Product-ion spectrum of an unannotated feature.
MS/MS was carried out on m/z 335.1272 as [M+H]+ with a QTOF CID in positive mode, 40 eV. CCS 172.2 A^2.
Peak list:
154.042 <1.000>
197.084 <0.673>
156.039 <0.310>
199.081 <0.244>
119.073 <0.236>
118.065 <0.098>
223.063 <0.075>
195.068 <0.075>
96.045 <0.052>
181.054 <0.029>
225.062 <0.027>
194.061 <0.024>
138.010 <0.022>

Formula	C16H19ClN4O2
Smiles	Cc1cc(CNC(=O)N2CCN(c3ccccc3Cl)CC2)on1
